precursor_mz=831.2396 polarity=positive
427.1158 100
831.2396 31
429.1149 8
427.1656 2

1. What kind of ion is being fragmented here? [2M+Na]+
2. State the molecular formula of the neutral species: C19H21ClN4O4
3. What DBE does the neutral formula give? 11
4. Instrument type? Bruker timsTOF Pro 2
5. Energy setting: 20 eV
6. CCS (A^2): 283.6
